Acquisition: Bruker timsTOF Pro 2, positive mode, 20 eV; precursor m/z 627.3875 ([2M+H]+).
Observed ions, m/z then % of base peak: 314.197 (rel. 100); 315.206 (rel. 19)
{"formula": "C17H23N5O"}
